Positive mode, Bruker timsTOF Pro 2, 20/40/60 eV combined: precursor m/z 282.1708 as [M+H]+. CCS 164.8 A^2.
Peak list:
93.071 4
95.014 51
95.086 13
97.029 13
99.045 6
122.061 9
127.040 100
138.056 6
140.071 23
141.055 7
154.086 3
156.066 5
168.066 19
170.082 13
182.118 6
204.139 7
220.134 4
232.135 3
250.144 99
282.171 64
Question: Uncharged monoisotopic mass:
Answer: 281.1627
Question: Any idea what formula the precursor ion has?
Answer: C15H24NO4+
Question: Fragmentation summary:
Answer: 250.144 C14H20NO3+, 168.066 C8H10NO3+, 140.071 C7H10NO2+, 127.040 C6H7O3+, 95.014 C5H3O2+
Question: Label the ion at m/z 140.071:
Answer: C7H10NO2+
Question: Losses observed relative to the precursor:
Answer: CH4O (methanol) to 250.144
Question: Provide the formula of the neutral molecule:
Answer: C15H23NO4
Question: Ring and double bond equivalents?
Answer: 5
Question: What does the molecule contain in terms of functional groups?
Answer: ester, amide, methoxy
Question: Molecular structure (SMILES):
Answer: C1CC(C2COCCN(C(=O)C3(C(=O)OC)CC3)C2)C1
